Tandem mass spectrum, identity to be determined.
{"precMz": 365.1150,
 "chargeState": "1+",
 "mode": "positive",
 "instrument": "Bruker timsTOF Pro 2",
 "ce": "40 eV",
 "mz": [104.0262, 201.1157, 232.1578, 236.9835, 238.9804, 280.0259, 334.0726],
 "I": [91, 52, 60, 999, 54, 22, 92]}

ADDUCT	[M+H]+
NEUTRAL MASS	364.1068
PRECURSOR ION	C15H20F3N2O3S+
FRAGMENTS	334.0726 C14H15F3NO3S+, 236.9835 C8H4F3O3S+, 232.1578 C14H20N2O+, 104.0262 C7H4O+
NEUTRAL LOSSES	CH5N (methylamine) to 334.0726
FORMULA	C15H19F3N2O3S
NAME	methyl({[1-(4-trifluoromethanesulfonylbenzoyl)piperidin-3-yl]methyl})amine
SMILES	FC(F)(F)S(=O)(=O)c1ccc(C(=O)N2CCCC(CNC)C2)cc1
